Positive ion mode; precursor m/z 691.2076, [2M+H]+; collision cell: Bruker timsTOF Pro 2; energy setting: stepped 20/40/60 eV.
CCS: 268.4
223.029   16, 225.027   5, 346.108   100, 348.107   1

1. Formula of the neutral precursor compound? C16H16ClN5O2
